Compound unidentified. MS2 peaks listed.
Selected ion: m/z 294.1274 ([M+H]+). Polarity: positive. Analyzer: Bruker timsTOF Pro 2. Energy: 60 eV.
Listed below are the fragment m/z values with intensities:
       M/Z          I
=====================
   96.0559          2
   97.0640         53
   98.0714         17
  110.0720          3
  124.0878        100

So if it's [M+H]+, the molecule itself is 294.1274 - 1.0073 = 293.1201 Da.
Even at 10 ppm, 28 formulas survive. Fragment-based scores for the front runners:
C12H13F2N7 +0.3 ppm, 100%
C14H19N3O2S +1.1 ppm, 100%
C10H19N3O7 -7.4 ppm, 100%
C11H21Cl2N5 +9.3 ppm, 100%
NOTE: C14H19N3O2S and C12H13F2N7 tie on coverage -> reporting C14H19N3O2S (+1.1 ppm, RDBE 7)
Peak-by-peak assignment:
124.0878 C6H10N3+, loss of C8H10O2S
110.0720 C5H8N3+, loss of C9H12O2S
98.0714 C4H8N3+, loss of C10H12O2S
Final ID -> c1(CS(=O)c2ccc(COC)cc2)nnc(C)n1CC | C14H19N3O2S
